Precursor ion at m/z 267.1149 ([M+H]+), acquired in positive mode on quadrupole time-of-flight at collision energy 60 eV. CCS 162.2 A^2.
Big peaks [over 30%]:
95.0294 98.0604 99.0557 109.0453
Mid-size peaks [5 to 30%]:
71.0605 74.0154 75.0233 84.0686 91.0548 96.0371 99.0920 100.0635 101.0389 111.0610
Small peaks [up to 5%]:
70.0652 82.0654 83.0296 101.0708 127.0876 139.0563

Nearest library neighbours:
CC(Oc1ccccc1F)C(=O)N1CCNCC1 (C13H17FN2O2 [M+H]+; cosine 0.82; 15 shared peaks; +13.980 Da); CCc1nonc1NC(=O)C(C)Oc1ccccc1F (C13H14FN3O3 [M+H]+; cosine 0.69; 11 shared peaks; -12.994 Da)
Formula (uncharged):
C13H15FN2O3
Which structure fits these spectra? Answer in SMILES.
CC(Oc1cccc(F)c1)C(=O)N1CCNC(=O)C1
